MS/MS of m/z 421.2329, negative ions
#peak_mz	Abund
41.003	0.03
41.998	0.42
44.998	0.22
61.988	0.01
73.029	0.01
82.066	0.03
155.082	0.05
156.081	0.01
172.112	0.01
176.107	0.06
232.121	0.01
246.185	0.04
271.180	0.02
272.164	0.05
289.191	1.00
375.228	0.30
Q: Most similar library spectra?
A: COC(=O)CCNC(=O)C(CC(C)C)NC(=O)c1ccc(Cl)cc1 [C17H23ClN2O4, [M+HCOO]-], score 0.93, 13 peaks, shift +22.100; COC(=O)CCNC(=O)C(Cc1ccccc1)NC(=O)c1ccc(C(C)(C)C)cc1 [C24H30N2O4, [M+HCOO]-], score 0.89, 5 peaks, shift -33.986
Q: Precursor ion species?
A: [M+HCOO]-
Q: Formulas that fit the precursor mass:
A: C20H35F2O2P (+1.1 ppm), C11H30F2N8O4 (-3.0 ppm), C17H28N8O2 (+3.1 ppm), C19H34F2N2OS (-3.4 ppm), C21H32N2O4 (-4.0 ppm); 16 CHNOPSFCl formulas within 5 ppm
Q: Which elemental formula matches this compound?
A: C21H32N2O4
Q: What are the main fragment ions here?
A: 375.228 C21H31N2O4-, 289.191 C17H25N2O2-, 272.164 C17H22NO2-, 246.185 C16H24NO-, 176.107 C11H14NO-, 155.082 C7H11N2O2-, 44.998 CHO2-, 41.998 CNO-
Q: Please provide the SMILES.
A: COC(=O)CCNC(=O)C(CC(C)C)NC(=O)c1ccc(C(C)(C)C)cc1
Q: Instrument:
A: Orbitrap ID-X, MSn scans merged into one pseudo-MS2
Q: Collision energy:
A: NCE 15/20/40/60 merged
